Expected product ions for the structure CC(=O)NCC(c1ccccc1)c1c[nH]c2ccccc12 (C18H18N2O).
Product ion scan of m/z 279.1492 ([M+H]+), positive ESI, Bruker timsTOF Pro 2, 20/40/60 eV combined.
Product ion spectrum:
strong (>30%): 103.0545 [C8H7+] 220.1127 [C16H14N+]
medium (5-30%): 77.0386 [C6H5+] 115.0547 [C9H7+] 120.0812 [C8H10N+] 142.0653 [C10H8N+] 204.0816 [C15H10N+] 205.0887 [C15H11N+]
weak (<5%): 91.0544 [C7H7+] 118.0649 [C8H8N+] 162.0915 [C10H12NO+]
CCS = 163.6
